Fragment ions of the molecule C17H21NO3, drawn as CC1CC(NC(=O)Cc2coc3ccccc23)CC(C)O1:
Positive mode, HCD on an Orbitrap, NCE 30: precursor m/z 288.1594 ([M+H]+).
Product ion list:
Mz: 69.070 | I: 100 | label: C5H9+
Mz: 176.070 | I: 45 | label: C10H10NO2+
Mz: 131.049 | I: 27 | label: C9H7O+
Mz: 95.085 | I: 15 | label: C7H11+
Mz: 159.044 | I: 11 | label: C10H7O2+
Mz: 70.065 | I: 10 | label: C4H8N+
Mz: 44.049 | I: 9 | label: C2H6N+
Mz: 185.059 | I: 8 | label: C12H9O2+
Mz: 202.086 | I: 7 | label: C12H12NO2+
Mz: 88.075 | I: 5 | label: C4H10NO+
Mz: 41.038 | I: 4 | label: C3H5+
Mz: 186.055 | I: 3 | label: C11H8NO2+
Mz: 112.112 | I: 3 | label: C7H14N+
Mz: 113.096 | I: 3 | label: C7H13O+
Mz: 133.065 | I: 2 | label: C9H9O+
Mz: 67.054 | I: 2 | label: C5H7+
Mz: 288.160 | I: 2 | label: C17H22NO3+
